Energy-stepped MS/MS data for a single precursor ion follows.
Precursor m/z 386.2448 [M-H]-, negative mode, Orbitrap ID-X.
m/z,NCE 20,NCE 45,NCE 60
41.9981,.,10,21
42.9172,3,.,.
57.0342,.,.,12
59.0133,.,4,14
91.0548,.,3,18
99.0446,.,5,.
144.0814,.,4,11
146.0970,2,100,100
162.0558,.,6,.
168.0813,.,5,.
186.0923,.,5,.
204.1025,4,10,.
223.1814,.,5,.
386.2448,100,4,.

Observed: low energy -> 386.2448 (C22H32N3O3-) base peak; high energy -> 146.0970 (C10H12N-) base peak.
Fragmentation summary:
146.0970 C10H12N-; 144.0814 C10H10N-; 91.0548 C7H7-; 59.0133 C2H3O2-; 57.0342 C3H5O-; 41.9981 CNO-
Formula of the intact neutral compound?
C22H33N3O3
Give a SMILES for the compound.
CC1OCC(=O)N(Cc2ccccc2)C1C(=O)NC1CC(C)(C)NC(C)(C)C1
